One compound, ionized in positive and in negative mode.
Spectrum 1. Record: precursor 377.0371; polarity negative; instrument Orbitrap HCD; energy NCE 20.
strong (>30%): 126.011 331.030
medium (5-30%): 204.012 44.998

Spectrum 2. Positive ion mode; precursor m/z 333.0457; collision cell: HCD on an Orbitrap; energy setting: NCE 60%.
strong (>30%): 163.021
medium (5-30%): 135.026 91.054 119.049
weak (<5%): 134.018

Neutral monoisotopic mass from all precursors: 332.0389 from 377.0371 as [M+HCOO]-, 332.0384 from 333.0457 as [M+H]+.
What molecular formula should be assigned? C16H13ClN2O2S
Note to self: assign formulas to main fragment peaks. from the [M+HCOO]- precursor, 331.030 C16H12ClN2O2S-; 204.012 C10H6NO2S-; 126.011 C6H5ClN-
Propose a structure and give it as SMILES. O=C(NCc1cc(-c2ccco2)cs1)Nc1ccccc1Cl
